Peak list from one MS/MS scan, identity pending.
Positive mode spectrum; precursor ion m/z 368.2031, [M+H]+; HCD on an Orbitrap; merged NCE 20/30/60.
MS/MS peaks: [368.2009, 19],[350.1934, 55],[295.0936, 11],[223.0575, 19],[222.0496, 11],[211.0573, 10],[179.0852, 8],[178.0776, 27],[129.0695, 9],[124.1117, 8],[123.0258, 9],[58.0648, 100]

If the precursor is [M+H]+, then M = 368.2031 - 1.0073 = 367.1958 Da.
20 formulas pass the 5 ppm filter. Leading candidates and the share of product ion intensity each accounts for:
C20H27F2NO3 -0.2 ppm, 64%
C13H27F2N7OS -2.1 ppm, 78%
C15H25N7O4 -2.7 ppm, 79%
C23H29NOS -3.2 ppm, 96%
C17H28F3NO4 -3.3 ppm, 76%
Fragment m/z 123.0258 (C7H7S+) is derivable from C23H29NOS only; C15H25N7O4 lacks the atoms for it.
Looks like C23H29NOS is the answer: fragments fit, -3.2 ppm, RDBE 10.
Candidate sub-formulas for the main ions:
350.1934 C23H28NS+, loss of water (H2O)
223.0575 C15H11S+, loss of C8H19NO
222.0496 C15H10S+, loss of C8H20NO
211.0573 C14H11S+, loss of C9H19NO
178.0776 C14H10+, loss of C9H20NOS
123.0258 C7H7S+, loss of C16H23NO
58.0648 C3H8N+, loss of C20H22OS; dimethyliminium
Proposed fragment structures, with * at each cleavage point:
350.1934 *C1(C2CCCCC2CN(C)C)c2ccccc2CSc2ccccc21
211.0573 *C1(*)c2ccccc2CSc2ccccc21
58.0648 *CN(C)C
Our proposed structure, CN(C)CC1CCCCC1C1(O)c2ccccc2CSc2ccccc21, matches the formula C23H29NOS.
